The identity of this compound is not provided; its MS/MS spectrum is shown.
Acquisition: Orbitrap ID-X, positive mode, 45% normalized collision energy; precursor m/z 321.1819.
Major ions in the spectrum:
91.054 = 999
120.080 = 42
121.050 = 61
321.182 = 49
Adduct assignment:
[M+H]+
Chemical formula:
C18H20N6
Top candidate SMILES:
c12cn[nH]c1ncnc2N1CC2CN(Cc3ccccc3)CC2C1
